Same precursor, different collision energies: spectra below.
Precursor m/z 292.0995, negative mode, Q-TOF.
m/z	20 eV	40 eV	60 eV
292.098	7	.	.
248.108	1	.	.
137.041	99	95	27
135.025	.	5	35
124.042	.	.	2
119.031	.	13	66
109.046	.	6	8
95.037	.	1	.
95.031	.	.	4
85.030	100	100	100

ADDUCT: [M-H]-
FRAGMENTS: 137.041 C8H6FO-; 135.025 C8H4FO-; 119.031 C8H4F-; 85.030 C4H5O2-
FORMULA: C15H16FNO4
SMILES: O=C(O)C1(C(=O)N2CCOC(c3ccc(F)cc3)C2)CC1
